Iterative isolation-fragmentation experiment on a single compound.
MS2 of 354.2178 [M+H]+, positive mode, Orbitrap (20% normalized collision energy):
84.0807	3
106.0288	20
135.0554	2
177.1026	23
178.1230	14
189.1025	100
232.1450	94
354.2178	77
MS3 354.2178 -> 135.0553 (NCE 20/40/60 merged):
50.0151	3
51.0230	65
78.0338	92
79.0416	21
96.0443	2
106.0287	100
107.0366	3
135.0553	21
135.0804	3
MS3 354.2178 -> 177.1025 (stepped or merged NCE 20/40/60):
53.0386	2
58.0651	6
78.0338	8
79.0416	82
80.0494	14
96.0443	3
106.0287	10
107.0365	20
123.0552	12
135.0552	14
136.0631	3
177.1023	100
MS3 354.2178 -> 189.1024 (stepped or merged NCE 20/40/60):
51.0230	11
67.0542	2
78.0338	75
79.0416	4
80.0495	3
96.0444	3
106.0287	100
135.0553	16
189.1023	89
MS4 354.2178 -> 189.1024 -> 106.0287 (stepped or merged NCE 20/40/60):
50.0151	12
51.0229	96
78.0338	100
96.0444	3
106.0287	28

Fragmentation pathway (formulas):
C21H28N3O2+ -(C14H21NO)-> C7H7N2O+
C21H28N3O2+ -(C11H15NO)-> C10H13N2O+
C21H28N3O2+ -(C10H15NO)-> C11H13N2O+ -(C5H9N)-> C6H4NO+
formula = C21H27N3O2
smiles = Cc1ccc(C)c(OCCNC2CCN(C(=O)c3ccncc3)CC2)c1
